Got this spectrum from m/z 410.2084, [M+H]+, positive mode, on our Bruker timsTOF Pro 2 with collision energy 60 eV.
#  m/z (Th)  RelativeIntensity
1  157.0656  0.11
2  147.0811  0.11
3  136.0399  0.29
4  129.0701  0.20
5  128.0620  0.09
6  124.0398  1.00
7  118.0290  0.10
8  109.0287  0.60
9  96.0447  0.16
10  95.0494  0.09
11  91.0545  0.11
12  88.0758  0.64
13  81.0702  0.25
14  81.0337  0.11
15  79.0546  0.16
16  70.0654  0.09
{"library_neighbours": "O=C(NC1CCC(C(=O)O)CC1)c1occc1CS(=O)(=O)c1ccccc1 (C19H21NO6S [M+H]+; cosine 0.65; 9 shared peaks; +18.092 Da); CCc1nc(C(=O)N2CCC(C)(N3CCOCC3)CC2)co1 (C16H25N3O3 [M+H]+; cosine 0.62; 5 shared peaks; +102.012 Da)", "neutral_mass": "409.2002", "candidate_formulas": "C23H27N3O4 (+2.4 ppm), C21H29F2N3OS (+2.9 ppm), C18H33FNO6P (-4.5 ppm); 91 CHNOPSFCl formulas within 10 ppm", "formula": "C23H27N3O4", "precursor_ion": "C23H28N3O4+", "smiles": "N#Cc1cccc(OCc2ccoc2C(=O)NCC2(N3CCOCC3)CCCC2)c1"}
